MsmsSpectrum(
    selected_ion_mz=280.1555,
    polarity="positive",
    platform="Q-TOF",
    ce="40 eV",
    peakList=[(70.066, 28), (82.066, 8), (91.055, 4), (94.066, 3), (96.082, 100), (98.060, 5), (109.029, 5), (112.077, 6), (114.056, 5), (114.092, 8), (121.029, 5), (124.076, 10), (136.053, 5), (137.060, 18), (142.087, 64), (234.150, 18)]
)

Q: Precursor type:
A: [M+H]+
Q: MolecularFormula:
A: C15H21NO4
Q: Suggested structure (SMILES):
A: CCOc1ccccc1OCCN1CCCC1C(=O)O
